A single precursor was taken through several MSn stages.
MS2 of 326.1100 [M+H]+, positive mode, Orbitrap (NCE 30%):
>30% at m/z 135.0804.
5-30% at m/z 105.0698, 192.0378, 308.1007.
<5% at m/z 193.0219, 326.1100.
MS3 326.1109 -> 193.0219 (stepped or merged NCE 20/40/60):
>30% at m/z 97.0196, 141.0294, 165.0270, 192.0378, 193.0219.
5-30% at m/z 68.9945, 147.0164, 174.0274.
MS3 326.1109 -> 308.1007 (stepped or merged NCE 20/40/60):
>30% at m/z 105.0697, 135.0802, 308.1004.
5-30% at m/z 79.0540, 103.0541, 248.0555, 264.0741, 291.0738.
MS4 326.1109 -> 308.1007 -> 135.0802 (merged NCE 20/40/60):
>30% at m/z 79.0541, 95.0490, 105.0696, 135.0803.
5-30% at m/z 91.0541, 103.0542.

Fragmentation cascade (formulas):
C15H15F3N3O2+ -(H2O)-> C15H13F3N3O+ -(C6H2F3N3)-> C9H11O+
1. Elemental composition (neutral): C15H14F3N3O2
2. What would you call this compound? N-[2-(3-methoxyphenyl)ethyl]-4-(trifluoromethyl)pyrimidine-2-carboxamide
3. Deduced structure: COc1cccc(CCNC(=O)c2nccc(C(F)(F)F)n2)c1
